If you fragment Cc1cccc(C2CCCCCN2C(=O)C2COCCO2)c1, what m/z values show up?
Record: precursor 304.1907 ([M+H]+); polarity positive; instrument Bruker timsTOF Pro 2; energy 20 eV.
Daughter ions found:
87.0441,11 "C4H7O2+"
105.0702,12 "C8H9+"
131.0861,7 "C10H11+"
132.0661,6 "C5H10NO3+"
144.0663,5 "C6H10NO3+"
173.1334,29 "C13H17+"
190.1598,62 "C13H20N+"
304.1913,100 "C18H26NO3+"
CCS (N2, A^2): 171.3
